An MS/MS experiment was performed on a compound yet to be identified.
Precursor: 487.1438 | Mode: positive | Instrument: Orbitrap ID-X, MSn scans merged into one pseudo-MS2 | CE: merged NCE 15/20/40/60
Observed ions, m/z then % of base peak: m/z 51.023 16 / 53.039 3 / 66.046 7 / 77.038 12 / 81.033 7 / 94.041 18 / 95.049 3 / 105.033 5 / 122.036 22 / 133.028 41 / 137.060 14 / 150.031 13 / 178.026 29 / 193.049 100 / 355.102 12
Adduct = [M+H]+
Formula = C21H26O13
Groups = alcohol; methoxy; glycoside; benzene ring
Smiles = COc1cc2ccc(=O)oc2cc1OC1OC(COC2OCC(O)C(O)C2O)C(O)C(O)C1O
Name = Fabiatrin
Reported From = Atractylodes lancea
